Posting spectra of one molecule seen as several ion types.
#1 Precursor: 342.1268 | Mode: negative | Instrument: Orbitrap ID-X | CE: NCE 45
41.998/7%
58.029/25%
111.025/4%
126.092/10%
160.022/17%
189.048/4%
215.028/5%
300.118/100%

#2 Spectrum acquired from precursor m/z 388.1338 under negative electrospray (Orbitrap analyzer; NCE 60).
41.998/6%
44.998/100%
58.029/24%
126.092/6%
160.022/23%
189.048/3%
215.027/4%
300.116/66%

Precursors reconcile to 343.1341 from 342.1268 as [M-H]-; 343.1356 from 388.1338 as [M+HCOO]-.
Question: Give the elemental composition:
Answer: C18H21N3O2S
Question: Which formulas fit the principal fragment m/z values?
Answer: from the [M+HCOO]- precursor, 300.116 C16H18N3OS-; 58.029 C2H4NO-; 41.998 CNO-
Question: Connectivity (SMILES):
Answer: N1(C(C)=O)CCC(C(=O)NCc2ccnc(-c3cccs3)c2)CC1
